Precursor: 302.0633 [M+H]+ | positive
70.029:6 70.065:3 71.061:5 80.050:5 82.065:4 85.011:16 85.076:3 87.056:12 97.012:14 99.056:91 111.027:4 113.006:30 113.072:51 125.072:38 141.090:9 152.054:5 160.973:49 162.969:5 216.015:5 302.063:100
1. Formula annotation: C11H15N3O3S2
2. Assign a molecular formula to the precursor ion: C11H16N3O3S2+
3. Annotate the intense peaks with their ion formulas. 160.973 C5H5O2S2+, 125.072 C6H9N2O+, 113.072 C5H9N2O+, 99.056 C4H7N2O+, 97.012 C5H5S+, 87.056 C3H7N2O+, 85.011 C4H5S+, 70.029 C3H4NO+
4. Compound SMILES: Cc1ccc(S(=O)(=O)N2CC(N3CCNC3=O)C2)s1
5. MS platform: Bruker timsTOF Pro 2
6. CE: 20/40/60 eV combined
7. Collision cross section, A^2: 162.0
